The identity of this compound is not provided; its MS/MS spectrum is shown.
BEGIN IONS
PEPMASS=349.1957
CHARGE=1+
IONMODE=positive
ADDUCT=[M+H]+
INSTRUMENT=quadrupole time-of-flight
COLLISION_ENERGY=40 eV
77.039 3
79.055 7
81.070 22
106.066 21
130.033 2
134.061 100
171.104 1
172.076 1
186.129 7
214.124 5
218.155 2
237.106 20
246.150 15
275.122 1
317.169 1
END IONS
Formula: C19H28N2O2S
Smiles: COC1CCC(Nc2cccc(C(=O)N3CCSCC3)c2C)CC1
